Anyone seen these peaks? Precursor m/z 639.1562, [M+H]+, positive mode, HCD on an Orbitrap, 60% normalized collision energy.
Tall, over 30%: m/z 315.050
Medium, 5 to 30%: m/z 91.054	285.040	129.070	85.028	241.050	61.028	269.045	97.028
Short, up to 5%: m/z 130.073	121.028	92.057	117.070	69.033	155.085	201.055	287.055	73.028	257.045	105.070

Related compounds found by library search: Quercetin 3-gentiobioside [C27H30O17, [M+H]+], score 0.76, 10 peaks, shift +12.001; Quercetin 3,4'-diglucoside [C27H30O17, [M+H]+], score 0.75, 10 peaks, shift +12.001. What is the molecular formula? C28H30O17. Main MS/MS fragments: 315.050 C16H11O7+, 285.040 C15H9O6+, 269.045 C15H9O5+, 241.050 C14H9O4+, 97.028 C5H5O2+, 85.028 C4H5O2+, 69.033 C4H5O+, 61.028 C2H5O2+. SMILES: c12c(cc3oc(-c4ccc(O)cc4)c(OC4OC(CO)C(O)C(O)C4OC4OC(CO)C(O)C(O)C4O)c(=O)c3c1O)OCO2.
